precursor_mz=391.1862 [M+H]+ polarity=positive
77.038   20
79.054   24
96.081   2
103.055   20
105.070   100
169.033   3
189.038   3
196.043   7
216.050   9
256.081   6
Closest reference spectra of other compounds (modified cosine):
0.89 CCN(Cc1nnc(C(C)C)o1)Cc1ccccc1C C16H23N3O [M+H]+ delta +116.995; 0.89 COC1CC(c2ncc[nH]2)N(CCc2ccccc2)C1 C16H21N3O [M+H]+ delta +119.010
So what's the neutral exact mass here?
390.1780
Possible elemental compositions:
C19H21F3N6 (+2.4 ppm), C18H28F6S (-6.8 ppm), C15H32FO8P (-7.6 ppm), C11H31ClN8OS2 (+9.9 ppm); 105 CHNOPSFCl formulas within 10 ppm
Suggest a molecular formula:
C19H21F3N6
Any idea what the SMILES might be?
FC(F)(F)c1nc(NCC2CCN(CCc3ccccc3)C2)c2nc[nH]c2n1
MS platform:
Bruker timsTOF Pro 2
Which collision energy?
60 eV
Collision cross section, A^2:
189.5
